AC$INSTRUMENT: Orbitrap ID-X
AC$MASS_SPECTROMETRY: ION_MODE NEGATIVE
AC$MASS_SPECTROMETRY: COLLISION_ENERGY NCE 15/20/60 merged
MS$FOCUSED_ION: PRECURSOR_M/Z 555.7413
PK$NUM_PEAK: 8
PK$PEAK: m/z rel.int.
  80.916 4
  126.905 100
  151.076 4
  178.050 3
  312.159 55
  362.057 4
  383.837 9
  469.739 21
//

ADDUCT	[M-H]-
NEUTRAL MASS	556.7482
FORMULA	C9H6I3NO3
FRAGMENTS	469.739 C6H3I3N-, 383.837 C8H4I2NO-, 126.905 I-
DIAGNOSTIC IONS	126.905 = iodide
CLASS	Benzenoids > Benzene and substituted derivatives > Benzoic acids and derivatives
NAME	Acetrizoic acid
SMILES	CC(=O)Nc1c(I)cc(I)c(C(=O)O)c1I
